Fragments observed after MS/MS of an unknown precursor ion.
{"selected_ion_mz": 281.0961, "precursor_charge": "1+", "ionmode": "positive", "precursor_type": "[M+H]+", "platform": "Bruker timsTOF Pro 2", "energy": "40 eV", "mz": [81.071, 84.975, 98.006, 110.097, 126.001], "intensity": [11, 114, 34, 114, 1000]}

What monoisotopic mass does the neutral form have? 280.0882. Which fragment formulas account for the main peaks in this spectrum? 126.001 C5H4NOS+, 110.097 C7H12N+, 98.006 C4H4NS+. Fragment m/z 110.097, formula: C7H12N+. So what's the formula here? C13H16N2O3S. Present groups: carboxylic acid, amide, pyrrolidine. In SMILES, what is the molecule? Cc1nscc1C(=O)N1CC2CCCC2C1C(=O)O.
